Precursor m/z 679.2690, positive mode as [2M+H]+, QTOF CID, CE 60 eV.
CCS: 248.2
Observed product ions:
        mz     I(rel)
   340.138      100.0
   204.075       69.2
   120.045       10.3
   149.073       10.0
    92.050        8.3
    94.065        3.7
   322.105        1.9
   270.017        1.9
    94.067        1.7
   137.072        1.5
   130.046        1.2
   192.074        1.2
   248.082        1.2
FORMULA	C15H16F3N5O
RDBE	9
SMILES	Cc1cccc(C(=O)NCc2nnc3n2CCC(C(F)(F)F)C3)n1
